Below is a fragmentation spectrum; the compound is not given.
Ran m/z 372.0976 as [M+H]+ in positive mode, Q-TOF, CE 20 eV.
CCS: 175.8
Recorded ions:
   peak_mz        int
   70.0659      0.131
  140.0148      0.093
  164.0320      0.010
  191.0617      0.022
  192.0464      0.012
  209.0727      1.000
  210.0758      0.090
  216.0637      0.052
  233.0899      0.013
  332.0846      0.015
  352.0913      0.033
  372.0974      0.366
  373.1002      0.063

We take [M+H]+, so the intact neutral weighs 372.0976 - 1.0073 = 371.0903 Da.
Elemental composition C16H13F4N3O3 (+2.7 ppm, RDBE 10), picked from 127 formulas within 10 ppm.
What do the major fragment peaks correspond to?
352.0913 C16H13F3N3O3+, loss of hydrogen fluoride (FH)
70.0659 C4H8N+, loss of C12H6F4N2O3; pyrrolinium (proline/pyrrolidine immonium)
Product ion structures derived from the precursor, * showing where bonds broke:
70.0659 *C1CCN(*)C1
With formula C16H13F4N3O3, the structure that explains the spectrum is O=C(c1cc(F)cnc1O)N1CCC(Oc2ccc(C(F)(F)F)cn2)C1.
